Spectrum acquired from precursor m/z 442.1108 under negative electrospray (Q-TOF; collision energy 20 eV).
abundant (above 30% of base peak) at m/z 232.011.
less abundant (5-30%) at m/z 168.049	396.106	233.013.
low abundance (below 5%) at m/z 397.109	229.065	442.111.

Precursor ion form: [M+HCOO]-
Composition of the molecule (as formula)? C17H23N3O4S2
Proposed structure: CC(=O)NC(C)c1ccc(S(=O)(=O)N(CCCO)Cc2ccccn2)s1
